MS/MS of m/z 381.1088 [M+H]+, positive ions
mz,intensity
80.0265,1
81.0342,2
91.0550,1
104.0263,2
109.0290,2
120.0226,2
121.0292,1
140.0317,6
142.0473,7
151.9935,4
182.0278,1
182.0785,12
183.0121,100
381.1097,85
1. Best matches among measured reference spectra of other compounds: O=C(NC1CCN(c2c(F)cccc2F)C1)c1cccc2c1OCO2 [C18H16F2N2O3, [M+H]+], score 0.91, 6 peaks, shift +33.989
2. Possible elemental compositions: C18H18F2N2O3S (+2.4 ppm), C18H18F6S (-4.8 ppm), C17H17F5O4 (-8.4 ppm); 165 CHNOPSFCl formulas within 10 ppm
3. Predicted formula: C18H18F2N2O3S
4. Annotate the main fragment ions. 183.0121 C8H7O3S+, 182.0785 C10H10F2N+, 142.0473 C7H6F2N+
5. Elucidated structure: CS(=O)(=O)c1ccccc1C(=O)NC1CCN(c2c(F)cccc2F)C1
6. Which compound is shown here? N-[1-(2,6-difluorophenyl)pyrrolidin-3-yl]-2-methanesulfonylbenzamide
7. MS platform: Bruker timsTOF Pro 2
8. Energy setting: 20/40/60 eV combined
9. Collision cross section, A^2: 178.8
